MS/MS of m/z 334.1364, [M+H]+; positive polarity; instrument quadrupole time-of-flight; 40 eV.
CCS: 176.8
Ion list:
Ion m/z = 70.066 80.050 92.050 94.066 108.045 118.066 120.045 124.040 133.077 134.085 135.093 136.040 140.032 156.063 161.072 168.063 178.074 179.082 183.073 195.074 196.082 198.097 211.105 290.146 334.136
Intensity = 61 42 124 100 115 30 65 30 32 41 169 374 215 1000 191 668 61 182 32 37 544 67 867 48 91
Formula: C17H17F2N3O2
Groups: carboxylic acid, tertiary amine, aniline nitrogen, benzene ring, pyridine, piperazine, aryl fluoride
Smiles: O=C(O)c1cccnc1CN1CCN(c2cc(F)ccc2F)CC1
